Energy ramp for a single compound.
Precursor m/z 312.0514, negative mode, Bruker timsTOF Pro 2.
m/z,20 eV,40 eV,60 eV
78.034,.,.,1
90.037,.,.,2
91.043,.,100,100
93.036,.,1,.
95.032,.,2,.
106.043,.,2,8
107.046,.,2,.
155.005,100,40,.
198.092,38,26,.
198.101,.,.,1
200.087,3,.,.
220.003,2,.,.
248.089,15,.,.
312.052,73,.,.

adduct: [M-H]-
fragments: 155.005 C6H5NO2S-
formula: C14H13F2NO3S
smiles: c1cc(CS(=O)(=O)Cc2ccncc2)cc(OC(F)F)c1
